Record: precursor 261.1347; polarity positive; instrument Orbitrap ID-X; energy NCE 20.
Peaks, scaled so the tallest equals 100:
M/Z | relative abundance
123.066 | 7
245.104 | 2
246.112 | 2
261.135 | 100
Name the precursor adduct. [M+H]+. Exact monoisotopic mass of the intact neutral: 260.1273. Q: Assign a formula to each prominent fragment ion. 123.066 C5H7N4+. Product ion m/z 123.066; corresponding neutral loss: C8H10O2. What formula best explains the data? C13H16N4O2. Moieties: methoxy; benzene ring; pyrimidine. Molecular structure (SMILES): COc1ccc(Cc2cnc(N)nc2N)cc1OC. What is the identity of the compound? Diaveridine.
